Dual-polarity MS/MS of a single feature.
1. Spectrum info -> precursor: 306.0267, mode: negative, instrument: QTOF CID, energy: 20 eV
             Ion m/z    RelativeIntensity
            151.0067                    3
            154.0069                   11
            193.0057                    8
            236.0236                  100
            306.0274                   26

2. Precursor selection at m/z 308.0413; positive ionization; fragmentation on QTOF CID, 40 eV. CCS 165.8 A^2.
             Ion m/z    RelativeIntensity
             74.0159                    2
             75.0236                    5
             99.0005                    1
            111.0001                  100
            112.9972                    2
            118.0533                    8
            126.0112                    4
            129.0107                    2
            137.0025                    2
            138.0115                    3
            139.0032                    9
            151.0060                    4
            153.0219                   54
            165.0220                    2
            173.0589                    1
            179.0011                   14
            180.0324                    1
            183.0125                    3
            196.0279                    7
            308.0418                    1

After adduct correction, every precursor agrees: 307.0340 from 306.0267 as [M-H]-, 307.0340 from 308.0413 as [M+H]+.
Formula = C11H9ClF3N3O2
Fragments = from the [M-H]- precursor, 236.0236 C10H7ClN3O2-
Smiles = OC(CNc1nnc(-c2cccc(Cl)c2)o1)C(F)(F)F
